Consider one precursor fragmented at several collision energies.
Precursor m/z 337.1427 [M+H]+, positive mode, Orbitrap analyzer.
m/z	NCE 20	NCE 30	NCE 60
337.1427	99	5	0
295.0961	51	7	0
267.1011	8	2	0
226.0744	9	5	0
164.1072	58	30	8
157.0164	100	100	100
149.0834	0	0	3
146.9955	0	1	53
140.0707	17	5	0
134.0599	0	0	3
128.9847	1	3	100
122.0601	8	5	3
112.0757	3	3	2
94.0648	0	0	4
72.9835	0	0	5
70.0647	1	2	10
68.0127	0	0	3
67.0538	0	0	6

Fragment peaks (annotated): 295.0961 C13H16ClN4O2+; 164.1072 C10H14NO+; 157.0164 C6H6ClN2O+; 128.9847 C4H2ClN2O+
State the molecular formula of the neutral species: C16H21ClN4O2
What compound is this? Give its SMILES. CCn1ncc(Cl)c1C(=O)N1CCCC1c1cc(C(C)C)no1
What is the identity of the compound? 5-[1-(4-CHLORO-1-ETHYL-1H-PYRAZOLE-5-CARBONYL)PYRROLIDIN-2-YL]-3-(PROPAN-2-YL)-1,2-OXAZOLE
